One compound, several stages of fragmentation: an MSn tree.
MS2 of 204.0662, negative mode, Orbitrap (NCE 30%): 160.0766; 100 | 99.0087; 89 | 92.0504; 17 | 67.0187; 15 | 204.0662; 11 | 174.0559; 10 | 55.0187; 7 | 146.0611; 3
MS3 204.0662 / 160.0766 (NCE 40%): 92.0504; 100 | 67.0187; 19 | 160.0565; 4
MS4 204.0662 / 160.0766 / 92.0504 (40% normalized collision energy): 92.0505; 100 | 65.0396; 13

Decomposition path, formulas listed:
C11H10NO3-, minus CO2 gives C10H10NO-, minus C4H4O gives C6H6N-
Question: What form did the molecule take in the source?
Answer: [M-H]-
Question: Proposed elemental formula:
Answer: C11H11NO3
Question: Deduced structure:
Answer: O=C(O)C1CC(=O)N(c2ccccc2)C1
